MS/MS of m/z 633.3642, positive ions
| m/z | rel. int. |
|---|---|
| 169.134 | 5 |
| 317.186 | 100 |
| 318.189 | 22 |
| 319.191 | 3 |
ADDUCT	[2M+H]+
NEUTRAL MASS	316.1787
FORMULA	C18H24N2O3
FRAGMENTS	317.186 C18H25N2O3+, 169.134 C9H17N2O+
NAME	N-[1-(5-ethyl-2-hydroxybenzoyl)piperidin-4-yl]cyclopropanecarboxamide
SMILES	c1(CC)ccc(O)c(C(=O)N2CCC(NC(=O)C3CC3)CC2)c1
INSTRUMENT	Bruker timsTOF Pro 2
COLLISION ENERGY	20 eV
CCS	239.2
